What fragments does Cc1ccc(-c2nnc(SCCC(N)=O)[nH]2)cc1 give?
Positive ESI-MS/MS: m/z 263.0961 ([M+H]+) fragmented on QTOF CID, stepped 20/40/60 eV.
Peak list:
HIGH: 192.060
MID: 118.066 / 246.070
LOW: 91.055 / 117.058 / 133.077 / 134.085
CCS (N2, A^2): 159.5
